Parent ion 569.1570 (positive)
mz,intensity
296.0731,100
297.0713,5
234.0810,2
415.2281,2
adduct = [2M+Na]+
formula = C12H16FNO3S
instrument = Bruker timsTOF Pro 2
collision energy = 20 eV
ccs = 222.6
